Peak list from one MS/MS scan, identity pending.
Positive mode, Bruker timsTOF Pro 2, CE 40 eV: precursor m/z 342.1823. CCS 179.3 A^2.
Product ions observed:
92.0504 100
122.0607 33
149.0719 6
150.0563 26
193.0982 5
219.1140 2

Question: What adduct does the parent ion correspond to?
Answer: [M+H]+
Question: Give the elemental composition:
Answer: C19H23N3O3
Question: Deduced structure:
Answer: COc1cccc(N2CCN(C(=O)c3ncc(C)cc3OC)CC2)c1
